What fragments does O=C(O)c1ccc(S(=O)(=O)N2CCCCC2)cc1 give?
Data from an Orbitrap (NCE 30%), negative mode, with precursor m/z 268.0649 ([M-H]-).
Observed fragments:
m/z	268.0644	224.0746	155.0167	148.0433	141.0011	139.9933	64.9697	63.9620
Int.	16	100	3	56	95	19	30	8
assignment	C12H14NO4S-	C11H14NO2S-	-	C5H10NO2S-	C6H5O2S-	C6H4O2S-	HO2S-	O2S-
